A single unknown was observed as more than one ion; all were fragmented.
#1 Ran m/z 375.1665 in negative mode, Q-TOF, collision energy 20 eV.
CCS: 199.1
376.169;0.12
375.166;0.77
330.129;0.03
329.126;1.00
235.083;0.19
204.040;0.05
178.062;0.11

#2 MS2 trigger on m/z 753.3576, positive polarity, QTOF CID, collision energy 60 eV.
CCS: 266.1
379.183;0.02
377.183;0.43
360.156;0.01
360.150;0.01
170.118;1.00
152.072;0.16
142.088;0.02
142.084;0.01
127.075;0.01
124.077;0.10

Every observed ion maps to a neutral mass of 376.1738 from 375.1665 as [M-H]-, 376.1752 from 753.3576 as [2M+H]+.
1. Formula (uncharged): C18H24N4O5
2. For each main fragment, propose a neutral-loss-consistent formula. from the [M-H]- precursor, 329.126 C16H17N4O4-, 235.083 C10H11N4O3-, 204.040 C9H6N3O3-, 178.062 C8H8N3O2-
3. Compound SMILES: c1(NC(=O)CN2CCCC(C(=O)OCC)C2)cc(C(N)=O)cc(C(N)=O)c1
4. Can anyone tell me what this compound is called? ethyl 1-{[(3,5-dicarbamoylphenyl)carbamoyl]methyl}piperidine-3-carboxylate
